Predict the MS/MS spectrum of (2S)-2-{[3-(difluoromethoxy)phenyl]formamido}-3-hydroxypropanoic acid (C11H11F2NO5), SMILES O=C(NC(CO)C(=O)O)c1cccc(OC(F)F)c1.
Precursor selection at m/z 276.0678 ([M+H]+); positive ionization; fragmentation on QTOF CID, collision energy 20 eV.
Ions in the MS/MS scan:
Intense: 171.0260
Moderate: 88.0396; 258.0564
Faint: 230.0621
Collision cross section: 158.0
